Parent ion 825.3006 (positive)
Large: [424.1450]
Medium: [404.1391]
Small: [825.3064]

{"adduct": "[2M+Na]+", "formula": "C21H21F2N3O3", "instrument": "Bruker timsTOF Pro 2", "collision_energy": "stepped 20/40/60 eV", "ccs": "267.0"}
